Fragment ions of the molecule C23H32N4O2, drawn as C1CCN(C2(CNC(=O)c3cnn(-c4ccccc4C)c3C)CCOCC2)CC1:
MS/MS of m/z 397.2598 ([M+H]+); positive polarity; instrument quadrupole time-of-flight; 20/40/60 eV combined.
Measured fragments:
[86.098; 8 | 130.066; 2 | 199.088; 100 | 312.172; 25 | 397.261; 53]
